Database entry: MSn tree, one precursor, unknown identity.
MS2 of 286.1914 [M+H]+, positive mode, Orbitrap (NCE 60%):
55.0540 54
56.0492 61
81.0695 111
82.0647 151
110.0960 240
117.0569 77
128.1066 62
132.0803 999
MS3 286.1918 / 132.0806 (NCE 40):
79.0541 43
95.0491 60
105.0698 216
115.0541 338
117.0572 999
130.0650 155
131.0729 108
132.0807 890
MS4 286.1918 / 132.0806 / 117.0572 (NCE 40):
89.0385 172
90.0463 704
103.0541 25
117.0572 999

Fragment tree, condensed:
C17H24N3O+, minus C8H14N2O gives C9H10N+, minus CH3 gives C8H7N+
formula	C17H23N3O
smiles	O=C(NC1CN2CCC1CC2)C1CCNc2ccccc21
